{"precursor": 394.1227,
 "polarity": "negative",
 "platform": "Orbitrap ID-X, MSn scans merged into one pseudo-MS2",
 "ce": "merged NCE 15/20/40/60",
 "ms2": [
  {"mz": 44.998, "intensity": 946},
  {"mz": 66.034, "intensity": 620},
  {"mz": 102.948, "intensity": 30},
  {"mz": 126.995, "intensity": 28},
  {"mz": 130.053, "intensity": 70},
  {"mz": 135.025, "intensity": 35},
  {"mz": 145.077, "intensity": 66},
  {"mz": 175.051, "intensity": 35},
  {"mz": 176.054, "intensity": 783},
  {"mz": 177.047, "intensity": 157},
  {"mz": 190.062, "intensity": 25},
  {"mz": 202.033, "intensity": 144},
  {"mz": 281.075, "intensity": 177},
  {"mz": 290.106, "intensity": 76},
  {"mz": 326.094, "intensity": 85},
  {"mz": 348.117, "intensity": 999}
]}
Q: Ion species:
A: [M+HCOO]-
Q: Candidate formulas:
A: C12H15N9O4 (-0.6 ppm), C20H19N3OS (-1.1 ppm), C8H19F3N7O3P (+1.7 ppm); 35 CHNOPSFCl formulas within 5 ppm
Q: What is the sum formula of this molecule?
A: C20H19N3OS
Q: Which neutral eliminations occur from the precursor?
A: CH2O2 (formic acid from the adduct) to 348.117
Q: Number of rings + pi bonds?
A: 13
Q: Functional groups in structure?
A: amide, benzene ring, indole, thiophene
Q: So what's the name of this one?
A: N-(1-methyl-1H-indol-5-yl)-3-(1H-pyrrol-1-yl)-3-(thiophen-3-yl)propanamide
Q: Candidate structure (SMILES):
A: Cn1ccc2cc(NC(=O)CC(c3ccsc3)n3cccc3)ccc21
